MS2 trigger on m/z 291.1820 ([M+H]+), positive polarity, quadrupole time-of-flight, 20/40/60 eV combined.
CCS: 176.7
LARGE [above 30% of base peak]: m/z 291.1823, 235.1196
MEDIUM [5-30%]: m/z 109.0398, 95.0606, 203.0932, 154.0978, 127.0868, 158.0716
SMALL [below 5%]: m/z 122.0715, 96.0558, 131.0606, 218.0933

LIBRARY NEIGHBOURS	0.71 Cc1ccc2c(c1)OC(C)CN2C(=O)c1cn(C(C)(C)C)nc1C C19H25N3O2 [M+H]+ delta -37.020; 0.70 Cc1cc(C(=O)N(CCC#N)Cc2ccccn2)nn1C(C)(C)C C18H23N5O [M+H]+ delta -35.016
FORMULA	C15H22N4O2
FRAGMENTS	235.1196 C11H15N4O2+, 109.0398 C5H5N2O+, 95.0606 C5H7N2+
SMILES	COCCn1cc(C2C(C#N)CC(=O)N2C(C)(C)C)cn1
